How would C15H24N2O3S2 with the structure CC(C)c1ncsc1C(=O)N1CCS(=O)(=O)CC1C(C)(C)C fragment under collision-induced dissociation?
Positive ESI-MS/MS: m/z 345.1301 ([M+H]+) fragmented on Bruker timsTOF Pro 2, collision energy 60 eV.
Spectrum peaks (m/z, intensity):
83.0860 = 10
93.0343 = 8
99.0142 = 7
99.0267 = 19
112.0220 = 53
113.0296 = 100
126.0376 = 43
128.0532 = 35
140.0533 = 32
154.0327 = 16
154.0690 = 21
155.0279 = 8
Ion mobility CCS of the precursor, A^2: 175.6
